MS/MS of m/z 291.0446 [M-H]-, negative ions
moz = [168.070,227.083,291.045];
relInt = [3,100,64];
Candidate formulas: C13H12N2O4S (+0.3 ppm), C8H15F2O7P (-1.6 ppm), C8H19Cl2N2O3P (+2.9 ppm); 63 CHNOPSFCl formulas within 10 ppm
Elemental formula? C13H12N2O4S
Q: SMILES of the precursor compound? COC(=O)c1cccc(S(=O)(=O)Nc2ccccn2)c1
Instrument: Bruker timsTOF Pro 2
Which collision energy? 20 eV
Collision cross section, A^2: 165.7
